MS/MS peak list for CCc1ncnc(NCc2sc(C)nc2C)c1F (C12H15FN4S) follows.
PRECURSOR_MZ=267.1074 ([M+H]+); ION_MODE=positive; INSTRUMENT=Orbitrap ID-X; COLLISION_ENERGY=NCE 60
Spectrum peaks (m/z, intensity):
(44.9792,21)
(56.0493,2)
(58.9948,4)
(85.0104,76)
(115.0664,2)
(126.0369,100)
(127.0538,51)
(142.0773,86)
